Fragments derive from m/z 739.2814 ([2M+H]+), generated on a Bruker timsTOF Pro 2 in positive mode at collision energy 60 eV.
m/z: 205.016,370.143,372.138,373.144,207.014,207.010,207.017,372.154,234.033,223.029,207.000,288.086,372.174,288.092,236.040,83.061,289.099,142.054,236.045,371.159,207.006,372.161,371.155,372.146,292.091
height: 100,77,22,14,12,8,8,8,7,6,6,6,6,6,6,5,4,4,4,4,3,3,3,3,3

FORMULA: C19H20ClN5O
SMILES: c1(Cl)ccccc1-n1ccc(C(=O)N2CCC(c3c[nH]nc3C)CC2)n1
